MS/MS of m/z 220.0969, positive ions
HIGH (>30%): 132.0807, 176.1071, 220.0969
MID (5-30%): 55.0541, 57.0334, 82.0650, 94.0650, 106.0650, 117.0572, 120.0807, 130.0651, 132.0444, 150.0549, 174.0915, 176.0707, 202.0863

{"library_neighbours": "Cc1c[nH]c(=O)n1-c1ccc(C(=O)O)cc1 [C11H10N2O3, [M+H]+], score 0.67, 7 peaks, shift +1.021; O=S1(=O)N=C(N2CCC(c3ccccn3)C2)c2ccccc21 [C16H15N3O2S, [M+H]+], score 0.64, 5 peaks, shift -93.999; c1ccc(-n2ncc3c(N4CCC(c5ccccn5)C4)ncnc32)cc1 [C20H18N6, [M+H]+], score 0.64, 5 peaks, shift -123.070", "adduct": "[M+H]+", "formula": "C12H13NO3", "fragments": "176.1071 C11H14NO+; 176.0707 C10H10NO2+; 132.0807 C9H10N+; 117.0572 C8H7N+; 106.0650 C7H8N+", "smiles": "O=C(O)c1ccc(N2CCCCC2=O)cc1", "instrument": "Orbitrap ID-X", "collision_energy": "45% (normalized)"}
